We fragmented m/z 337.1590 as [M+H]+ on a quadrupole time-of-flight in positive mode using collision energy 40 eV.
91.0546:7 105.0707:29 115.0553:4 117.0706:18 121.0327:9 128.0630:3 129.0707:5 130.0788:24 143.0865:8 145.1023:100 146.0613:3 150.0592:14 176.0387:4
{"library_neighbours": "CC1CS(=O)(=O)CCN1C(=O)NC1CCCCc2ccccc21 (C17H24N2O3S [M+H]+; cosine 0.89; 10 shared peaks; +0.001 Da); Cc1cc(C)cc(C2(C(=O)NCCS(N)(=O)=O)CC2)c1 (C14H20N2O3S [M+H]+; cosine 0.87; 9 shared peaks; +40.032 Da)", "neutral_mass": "336.1508", "candidate_formulas": "C14H22F6O2 (-2.0 ppm), C15H18F2N6O (+2.1 ppm), C17H24N2O3S (+2.9 ppm), C10H24F3N4O3P (-6.2 ppm); 50 CHNOPSFCl formulas within 10 ppm", "formula": "C17H24N2O3S", "fragments": "145.1023 C11H13+, 130.0788 C10H10+, 105.0707 C8H9+", "diagnostic_ions": "91.0546 = benzyl/tropylium", "groups": "sulfone; urea; benzene ring", "smiles": "Cc1ccccc1C(NC(=O)N1CCCS(=O)(=O)CC1)C1CC1", "name": "N-[cyclopropyl(2-methylphenyl)methyl]-1,1-dioxo-1lambda6,4-thiazepane-4-carboxamide"}
